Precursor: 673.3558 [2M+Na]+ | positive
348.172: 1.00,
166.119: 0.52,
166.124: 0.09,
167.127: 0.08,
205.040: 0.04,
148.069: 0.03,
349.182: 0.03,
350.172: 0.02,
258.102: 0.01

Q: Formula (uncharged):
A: C16H27N3O2S
Q: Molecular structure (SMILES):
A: Cc1csc(CCCNC(=O)N(C)CC2CCCCC2O)n1
Q: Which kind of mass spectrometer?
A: Bruker timsTOF Pro 2
Q: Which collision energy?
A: 60 eV
Q: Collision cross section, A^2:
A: 253.0
